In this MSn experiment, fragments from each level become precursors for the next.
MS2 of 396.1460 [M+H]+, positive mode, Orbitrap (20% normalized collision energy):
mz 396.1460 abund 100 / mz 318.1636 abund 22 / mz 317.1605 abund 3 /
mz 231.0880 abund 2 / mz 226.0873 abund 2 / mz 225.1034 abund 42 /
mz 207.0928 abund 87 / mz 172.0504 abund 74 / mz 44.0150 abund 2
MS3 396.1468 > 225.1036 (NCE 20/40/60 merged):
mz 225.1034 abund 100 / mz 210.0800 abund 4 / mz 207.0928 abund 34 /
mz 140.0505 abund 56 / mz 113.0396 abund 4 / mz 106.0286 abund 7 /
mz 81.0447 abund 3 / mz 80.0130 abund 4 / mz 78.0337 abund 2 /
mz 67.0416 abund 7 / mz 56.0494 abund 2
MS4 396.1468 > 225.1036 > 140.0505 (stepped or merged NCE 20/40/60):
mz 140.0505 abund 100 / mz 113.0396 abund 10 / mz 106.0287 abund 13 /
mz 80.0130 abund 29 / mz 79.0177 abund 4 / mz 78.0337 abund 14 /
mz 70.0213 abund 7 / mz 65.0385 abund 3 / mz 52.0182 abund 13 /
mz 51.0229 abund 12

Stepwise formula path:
C20H19FN5O3+ -(C9H5N3O)-> C11H14FN2O2+ -(C4H7NO)-> C7H7FNO+
FORMULA	C20H18FN5O3
SMILES	COc1ccc(C2=NOC(CNC(=O)c3cn[nH]c3-c3ccncc3)C2)cc1F
